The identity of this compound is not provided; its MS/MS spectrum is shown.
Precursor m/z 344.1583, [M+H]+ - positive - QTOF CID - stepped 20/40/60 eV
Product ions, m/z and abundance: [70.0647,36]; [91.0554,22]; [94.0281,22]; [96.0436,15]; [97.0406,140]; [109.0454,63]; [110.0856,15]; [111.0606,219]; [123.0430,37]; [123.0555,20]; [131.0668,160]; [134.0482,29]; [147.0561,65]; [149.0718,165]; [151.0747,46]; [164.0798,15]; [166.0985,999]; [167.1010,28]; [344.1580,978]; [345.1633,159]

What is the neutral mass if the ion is [M+H]+? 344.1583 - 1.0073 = 343.1510 Da.
Formula: C16H20F3N3O2, +0.8 ppm, RDBE 7 (one of 51 candidates at 10 ppm).
Product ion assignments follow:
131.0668 C7H9F2+, loss of C9H12FN3O2
111.0606 C7H8F+, loss of C9H13F2N3O2
109.0454 C7H6F+, loss of C9H15F2N3O2
70.0647 C4H8N+, loss of C12H13F3N2O2; pyrrolinium (proline/pyrrolidine immonium)
Best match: O=C(C1CCCC(C(F)(F)F)C1)N1CCCC1c1ccc(O)nn1 [C16H20F3N3O2]
